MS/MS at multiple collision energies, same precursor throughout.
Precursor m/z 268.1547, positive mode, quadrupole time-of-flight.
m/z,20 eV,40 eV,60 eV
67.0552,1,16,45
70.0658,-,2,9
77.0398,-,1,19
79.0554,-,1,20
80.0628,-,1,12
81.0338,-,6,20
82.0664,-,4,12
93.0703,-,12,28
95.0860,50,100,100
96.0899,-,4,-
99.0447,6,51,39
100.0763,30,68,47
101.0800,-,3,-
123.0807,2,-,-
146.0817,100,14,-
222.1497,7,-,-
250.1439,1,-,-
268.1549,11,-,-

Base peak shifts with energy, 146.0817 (C6H12NO3+) first, then 95.0860 (C7H11+) at the top of the ramp.
1. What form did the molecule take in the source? [M+H]+
2. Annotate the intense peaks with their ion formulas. 146.0817 C6H12NO3+, 100.0763 C5H10NO+, 99.0447 C5H7O2+, 95.0860 C7H11+, 93.0703 C7H9+, 82.0664 C5H8N+, 81.0338 C5H5O+, 80.0628 C6H8+
3. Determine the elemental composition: C14H21NO4
4. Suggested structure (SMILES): O=C(CC1=CCCCC1)NC1(C(=O)O)CCOCC1
